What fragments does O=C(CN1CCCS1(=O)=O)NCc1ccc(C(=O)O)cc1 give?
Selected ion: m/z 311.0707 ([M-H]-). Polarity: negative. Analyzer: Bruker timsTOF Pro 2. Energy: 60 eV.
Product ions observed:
mz,intensity,formula
148.041,46,C8H6NO2-
120.013,282,C3H6NO2S-
91.980,131,CH2NO2S-
90.985,330,C2H3O2S-
64.972,56,
63.963,999,O2S-
